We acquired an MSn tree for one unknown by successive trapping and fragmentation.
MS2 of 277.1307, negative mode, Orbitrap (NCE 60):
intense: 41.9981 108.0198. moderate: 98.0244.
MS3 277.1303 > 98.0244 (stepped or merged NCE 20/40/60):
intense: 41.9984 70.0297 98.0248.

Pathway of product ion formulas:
C13H17N4O3- -(C9H13N3O)-> C4H4NO2-
{"adduct": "[M-H]-", "formula": "C13H18N4O3", "smiles": "O=C1CC(C(=O)Nc2cnn(CC3CCCO3)c2)CN1"}
